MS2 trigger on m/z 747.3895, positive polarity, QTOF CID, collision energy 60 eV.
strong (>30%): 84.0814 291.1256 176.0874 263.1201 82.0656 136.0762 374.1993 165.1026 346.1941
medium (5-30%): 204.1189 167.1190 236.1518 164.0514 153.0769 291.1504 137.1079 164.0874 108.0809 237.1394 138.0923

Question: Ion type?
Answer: [2M+H]+
Question: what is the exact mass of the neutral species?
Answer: 373.1914
Question: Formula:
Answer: C19H24FN5O2
Question: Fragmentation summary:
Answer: 291.1256 C14H16FN4O2+, 176.0874 C11H11FN+, 164.0874 C10H11FN+, 153.0769 C6H9N4O+, 84.0814 C5H10N+, 82.0656 C5H8N+
Question: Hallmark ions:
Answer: 84.0814 = tetrahydropyridinium (piperidine type)
Question: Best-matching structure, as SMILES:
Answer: Cc1c(C(=O)N2CCOC(c3ccccc3F)C2)nnn1C1CCNCC1
